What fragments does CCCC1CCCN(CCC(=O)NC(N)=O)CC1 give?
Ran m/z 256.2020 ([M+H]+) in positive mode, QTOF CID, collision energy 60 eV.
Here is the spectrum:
m/z | 67.0414 | 67.0539 | 69.0703 | 69.9928 | 70.0657 | 72.0443 | 79.0539 | 81.0693 | 82.0648 | 83.0836 | 84.0806 | 96.0811 | 97.0885 | 98.0968 | 110.0962 | 112.1113 | 126.1263 | 142.1582 | 154.1590
rel. int. | 7 | 22 | 45 | 11 | 32 | 26 | 9 | 42 | 15 | 4 | 23 | 29 | 4 | 11 | 10 | 6 | 5 | 30 | 100
annotation | C4H5N+ | C5H7+ | C5H9+ | C2NO2+ | C4H8N+ | C3H6NO+ | C6H7+ | C6H9+ | C5H8N+ | C6H11+ | C5H10N+ | C6H10N+ | C6H11N+ | C6H12N+ | C7H12N+ | C7H14N+ | C8H16N+ | C9H20N+ | C10H20N+
Ion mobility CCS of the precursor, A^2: 164.7
